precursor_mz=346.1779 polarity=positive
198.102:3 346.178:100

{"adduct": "[M+H]+", "neutral_mass": "345.1702", "candidate_formulas": "C19H19N7 (+1.2 ppm), C11H20F5N7 (+1.7 ppm), C14H29ClFNO5 (-3.5 ppm), C10H25ClFN7O3 (+4.3 ppm), C9H25FN7O4P (+4.8 ppm); 26 CHNOPSFCl formulas within 5 ppm", "formula": "C19H19N7", "precursor_ion": "C19H20N7+", "fragments": "198.102 C12H12N3+", "smiles": "C12CN(c3ccc(C#N)cn3)CC1CCN2c1nc2cccnc2n1C", "instrument": "Orbitrap ID-X", "collision_energy": "20% (normalized)"}
